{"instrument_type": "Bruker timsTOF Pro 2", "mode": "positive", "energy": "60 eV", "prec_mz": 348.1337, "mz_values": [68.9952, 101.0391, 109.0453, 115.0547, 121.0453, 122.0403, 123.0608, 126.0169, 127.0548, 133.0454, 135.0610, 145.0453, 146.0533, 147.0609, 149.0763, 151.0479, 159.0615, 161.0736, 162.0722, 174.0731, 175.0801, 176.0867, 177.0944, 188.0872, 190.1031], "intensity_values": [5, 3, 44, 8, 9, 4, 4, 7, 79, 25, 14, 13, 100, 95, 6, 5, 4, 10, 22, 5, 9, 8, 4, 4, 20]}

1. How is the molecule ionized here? [M+H]+
2. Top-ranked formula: C15H17F4N3O2
3. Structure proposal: NC(=O)CN1CCC(c2ccc(F)cc2)C(NC(=O)C(F)(F)F)C1
